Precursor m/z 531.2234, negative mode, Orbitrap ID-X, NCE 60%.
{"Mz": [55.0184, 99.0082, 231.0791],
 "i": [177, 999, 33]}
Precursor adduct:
[M-H]-
Top-ranked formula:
C28H36O10
Output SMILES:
C=C1CCC2C(C)(COC(=O)CCC(=O)O)C(OC(=O)CCC(=O)O)CCC2(C)C1C=CC1=CCOC1=O
Compound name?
Dehydroandrographolide succinate
